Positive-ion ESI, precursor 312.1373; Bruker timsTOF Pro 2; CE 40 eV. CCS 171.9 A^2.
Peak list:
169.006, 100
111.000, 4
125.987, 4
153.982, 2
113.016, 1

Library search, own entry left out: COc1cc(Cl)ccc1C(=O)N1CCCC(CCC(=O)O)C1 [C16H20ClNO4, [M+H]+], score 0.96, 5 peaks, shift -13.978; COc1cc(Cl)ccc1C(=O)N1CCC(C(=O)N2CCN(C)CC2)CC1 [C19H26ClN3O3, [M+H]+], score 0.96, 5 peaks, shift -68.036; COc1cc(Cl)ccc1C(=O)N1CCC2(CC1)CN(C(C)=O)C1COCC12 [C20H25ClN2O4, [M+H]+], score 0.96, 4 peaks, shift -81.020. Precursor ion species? [M+H]+. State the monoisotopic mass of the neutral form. 311.1288. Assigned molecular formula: C16H22ClNO3. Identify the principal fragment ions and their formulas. 169.006 C8H6ClO2+; 125.987 C6H3ClO+; 111.000 C6H4Cl+. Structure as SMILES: COc1cc(Cl)ccc1C(=O)N1CCC(O)CC(C)(C)C1.
